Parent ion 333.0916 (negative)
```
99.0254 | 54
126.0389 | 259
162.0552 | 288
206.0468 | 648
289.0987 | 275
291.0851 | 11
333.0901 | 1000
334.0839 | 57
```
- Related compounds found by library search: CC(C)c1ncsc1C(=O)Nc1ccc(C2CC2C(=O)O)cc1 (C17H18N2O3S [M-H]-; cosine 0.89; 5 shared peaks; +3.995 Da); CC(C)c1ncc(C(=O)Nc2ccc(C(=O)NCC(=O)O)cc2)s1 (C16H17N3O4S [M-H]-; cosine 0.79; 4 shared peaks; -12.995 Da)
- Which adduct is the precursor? [M-H]-
- Composition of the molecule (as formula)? C16H18N2O4S
- Fragment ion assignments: 289.0987 C15H17N2O2S-; 206.0468 C10H8NO4-; 162.0552 C9H8NO2-
- SMILES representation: COCc1cc(NC(=O)c2scnc2C(C)C)cc(C(=O)O)c1
- MS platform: Bruker timsTOF Pro 2
- Energy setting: 20 eV
- CCS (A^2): 205.3
